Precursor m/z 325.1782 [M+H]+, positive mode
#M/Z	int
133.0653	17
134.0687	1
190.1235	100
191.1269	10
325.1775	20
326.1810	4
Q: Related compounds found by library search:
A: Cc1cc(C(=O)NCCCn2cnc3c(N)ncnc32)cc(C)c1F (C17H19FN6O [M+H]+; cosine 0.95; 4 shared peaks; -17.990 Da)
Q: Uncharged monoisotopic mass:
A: 324.1699
Q: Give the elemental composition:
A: C17H20N6O
Q: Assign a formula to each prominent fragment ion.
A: 190.1235 C12H16NO+, 133.0653 C9H9O+
Q: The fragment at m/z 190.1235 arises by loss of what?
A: C5H5N5
Q: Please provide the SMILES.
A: C(CN(C)C(=O)c1ccc(C)c(C)c1)n1cnc2c(N)ncnc21
Q: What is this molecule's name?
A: N-[2-(6-amino-9H-purin-9-yl)ethyl]-N,3,4-trimethylbenzamide
Q: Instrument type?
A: Bruker timsTOF Pro 2
Q: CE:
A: 20 eV
